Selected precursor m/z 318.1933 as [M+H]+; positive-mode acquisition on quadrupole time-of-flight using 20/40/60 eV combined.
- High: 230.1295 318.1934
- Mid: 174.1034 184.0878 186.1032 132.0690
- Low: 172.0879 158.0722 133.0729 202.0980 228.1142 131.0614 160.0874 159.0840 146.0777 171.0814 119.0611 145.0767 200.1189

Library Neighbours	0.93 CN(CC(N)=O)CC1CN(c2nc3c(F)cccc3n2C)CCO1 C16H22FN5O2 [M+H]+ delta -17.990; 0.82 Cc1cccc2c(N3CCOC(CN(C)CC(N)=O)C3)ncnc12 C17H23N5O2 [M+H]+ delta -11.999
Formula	C16H23N5O2
Smiles	CN(CC(N)=O)CC1CN(c2nc3ccccc3n2C)CCO1
